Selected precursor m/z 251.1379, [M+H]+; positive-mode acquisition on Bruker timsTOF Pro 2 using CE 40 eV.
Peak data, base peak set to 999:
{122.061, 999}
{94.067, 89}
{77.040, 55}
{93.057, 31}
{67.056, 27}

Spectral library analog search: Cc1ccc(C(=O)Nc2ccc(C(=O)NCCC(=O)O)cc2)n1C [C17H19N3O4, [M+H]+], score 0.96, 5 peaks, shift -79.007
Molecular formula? C13H18N2O3
Which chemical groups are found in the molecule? carboxylic acid; amide
SMILES: O=C(NC(C)(C(=O)O)C1CC1)c1ccc(C)n1C
